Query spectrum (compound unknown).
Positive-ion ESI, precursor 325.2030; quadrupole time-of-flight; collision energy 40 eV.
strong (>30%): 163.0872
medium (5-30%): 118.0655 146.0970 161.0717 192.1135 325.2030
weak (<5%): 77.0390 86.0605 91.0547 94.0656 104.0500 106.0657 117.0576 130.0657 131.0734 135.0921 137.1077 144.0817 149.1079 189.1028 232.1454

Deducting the [M+H]+ adduct from the precursor gives 325.2030 - 1.0073 = 324.1957 Da.
For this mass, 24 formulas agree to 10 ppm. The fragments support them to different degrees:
C16H25FN4O2 -1.3 ppm, 100%
C19H24N4O +2.2 ppm, 100%
C16H28N4OS -8.2 ppm, 100%
Tie-break: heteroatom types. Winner C19H24N4O (+2.2 ppm, RDBE 10); runner-up C16H25FN4O2 needs more element kinds.
Annotated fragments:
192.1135 C10H14N3O+, loss of C9H11N
163.0872 C9H11N2O+, loss of C10H14N2
161.0717 C9H9N2O+, loss of C10H16N2
146.0970 C10H12N+, loss of C9H13N3O
118.0655 C8H8N+, loss of C11H17N3O
Putative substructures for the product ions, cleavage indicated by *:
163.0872 *C(=O)c1c2c(nn1C)CCCC2
161.0717 *C(=O)c1c2c(nn1C)CCCC2
146.0970 *CCC(C*)Nc1ccccc1
Record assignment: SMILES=Cn1nc2c(c1C(=O)N1CCC(Nc3ccccc3)C1)CCCC2; formula=C19H24N4O
